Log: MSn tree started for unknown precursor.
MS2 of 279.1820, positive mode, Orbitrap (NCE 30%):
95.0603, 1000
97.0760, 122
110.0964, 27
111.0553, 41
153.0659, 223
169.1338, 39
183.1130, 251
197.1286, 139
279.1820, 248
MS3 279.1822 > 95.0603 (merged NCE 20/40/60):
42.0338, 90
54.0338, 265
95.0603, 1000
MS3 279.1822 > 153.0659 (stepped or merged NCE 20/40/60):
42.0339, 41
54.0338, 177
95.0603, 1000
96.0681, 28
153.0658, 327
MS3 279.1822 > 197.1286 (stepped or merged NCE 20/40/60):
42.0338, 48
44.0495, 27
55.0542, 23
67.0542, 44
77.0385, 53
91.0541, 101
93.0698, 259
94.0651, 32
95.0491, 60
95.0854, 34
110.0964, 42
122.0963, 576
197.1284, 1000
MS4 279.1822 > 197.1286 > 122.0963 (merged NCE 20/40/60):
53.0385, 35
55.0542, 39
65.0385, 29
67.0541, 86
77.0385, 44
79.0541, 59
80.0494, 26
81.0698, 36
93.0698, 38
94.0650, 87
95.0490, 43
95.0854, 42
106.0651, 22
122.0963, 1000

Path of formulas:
C14H23N4O2+ -(C9H16N2O2)-> C5H7N2+
C14H23N4O2+ -(C7H14N2)-> C7H9N2O2+
C14H23N4O2+ -(C4H6N2)-> C10H17N2O2+ -(C2H5NO2)-> C8H12N+
{"adduct": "[M+H]+", "formula": "C14H22N4O2", "smiles": "O=C(COCc1nccn1C)NC12CCCC1NCC2"}
